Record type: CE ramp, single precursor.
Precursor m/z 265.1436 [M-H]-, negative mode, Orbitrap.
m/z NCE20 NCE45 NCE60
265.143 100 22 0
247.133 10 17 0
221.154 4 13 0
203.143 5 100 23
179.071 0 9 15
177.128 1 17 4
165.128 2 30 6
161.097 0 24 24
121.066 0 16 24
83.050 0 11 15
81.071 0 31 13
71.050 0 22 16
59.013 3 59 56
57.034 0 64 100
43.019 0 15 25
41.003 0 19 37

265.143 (C15H21O4-) is most intense at low collision energy but is overtaken by 57.034 (C3H5O-) at high collision energy.
Question: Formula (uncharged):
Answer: C15H22O4
Question: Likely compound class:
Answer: Organic oxygen compounds > Organooxygen compounds > Alcohols and polyols
Question: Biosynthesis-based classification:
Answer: Terpenoids / Sesquiterpenoids
Question: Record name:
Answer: Cyperanic acid
Question: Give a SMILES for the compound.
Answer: C=C(C(=O)O)C1CCC2(C)CCC(O)C2(C(C)=O)C1
Question: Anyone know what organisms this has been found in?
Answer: Dittrichia viscosa
